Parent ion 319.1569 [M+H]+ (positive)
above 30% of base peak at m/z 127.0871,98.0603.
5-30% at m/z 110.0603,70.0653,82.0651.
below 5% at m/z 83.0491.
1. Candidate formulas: C16H19FN4O2 (+1.3 ppm), C8H24ClFN8S (-6.6 ppm), C11H25F2N2O4P (-7.5 ppm), C12H15FN10 (+9.8 ppm); 38 CHNOPSFCl formulas within 10 ppm
2. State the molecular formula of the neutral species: C16H19FN4O2
3. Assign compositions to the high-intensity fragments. 127.0871 C6H11N2O+; 110.0603 C6H8NO+; 98.0603 C5H8NO+
4. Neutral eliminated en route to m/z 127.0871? C10H9FN2O
5. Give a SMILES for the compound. CN(Cc1cc(C#N)ccc1F)C(=O)CN1CCC(C(N)=O)C1
6. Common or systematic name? 1-({[(5-cyano-2-fluorophenyl)methyl](methyl)carbamoyl}methyl)pyrrolidine-3-carboxamide
7. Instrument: Bruker timsTOF Pro 2
8. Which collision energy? 40 eV
9. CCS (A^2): 178.5
